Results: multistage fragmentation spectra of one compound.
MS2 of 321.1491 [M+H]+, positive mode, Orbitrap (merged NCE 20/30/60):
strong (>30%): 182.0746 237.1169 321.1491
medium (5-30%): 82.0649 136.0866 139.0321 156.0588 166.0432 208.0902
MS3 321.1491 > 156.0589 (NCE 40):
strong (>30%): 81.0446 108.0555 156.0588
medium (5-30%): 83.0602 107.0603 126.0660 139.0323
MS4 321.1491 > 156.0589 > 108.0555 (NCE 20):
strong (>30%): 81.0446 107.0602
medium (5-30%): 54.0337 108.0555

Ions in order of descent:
C14H21N6OS+ -(C8H11N3O)-> C6H10N3S+ -(CH4S)-> C5H6N3+
- Which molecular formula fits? C14H20N6OS
- Annotation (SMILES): CSc1ncc(C)c(N2CCN(Cc3noc(C)n3)CC2)n1
